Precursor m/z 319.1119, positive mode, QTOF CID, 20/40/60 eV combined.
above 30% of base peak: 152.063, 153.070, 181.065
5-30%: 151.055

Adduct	[M+H]+
Neutral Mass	318.1038
Precursor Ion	C16H19N2O3S+
Formula	C16H18N2O3S
Smiles	CS(=O)(=O)NCCNC(=O)c1ccc(-c2ccccc2)cc1
